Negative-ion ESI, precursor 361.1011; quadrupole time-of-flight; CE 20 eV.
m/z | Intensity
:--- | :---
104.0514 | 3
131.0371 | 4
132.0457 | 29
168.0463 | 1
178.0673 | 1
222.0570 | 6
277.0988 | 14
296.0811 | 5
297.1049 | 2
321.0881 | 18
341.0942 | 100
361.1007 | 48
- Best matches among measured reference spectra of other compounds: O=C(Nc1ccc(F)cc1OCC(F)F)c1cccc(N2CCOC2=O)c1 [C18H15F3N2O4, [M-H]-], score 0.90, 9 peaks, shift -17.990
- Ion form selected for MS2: [M-H]-
- Monoisotopic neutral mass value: 362.1078
- Possible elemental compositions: C13H19F5N2O2S (-1.0 ppm), C18H16F2N2O4 (+1.6 ppm), C13H25ClF2N2OS2 (+5.2 ppm), C10H17F3N4O7 (+9.5 ppm); 119 CHNOPSFCl formulas within 10 ppm
- Determine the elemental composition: C18H16F2N2O4
- Proposed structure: O=C(Nc1ccccc1OCC(F)F)c1cccc(N2CCOC2=O)c1
- Annotated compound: N-[2-(2,2-difluoroethoxy)phenyl]-3-(2-oxo-1,3-oxazolidin-3-yl)benzamide
